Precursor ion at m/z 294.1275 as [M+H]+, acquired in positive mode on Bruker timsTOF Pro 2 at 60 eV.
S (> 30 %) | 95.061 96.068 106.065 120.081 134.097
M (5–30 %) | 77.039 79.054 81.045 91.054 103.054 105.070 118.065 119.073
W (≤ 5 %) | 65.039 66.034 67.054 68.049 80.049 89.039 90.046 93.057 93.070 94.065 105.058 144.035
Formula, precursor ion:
C14H20N3O2S+
Give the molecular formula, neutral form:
C14H19N3O2S
Determine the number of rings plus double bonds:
7
Top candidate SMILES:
CCc1cccc(N(C)S(=O)(=O)c2c(C)n[nH]c2C)c1
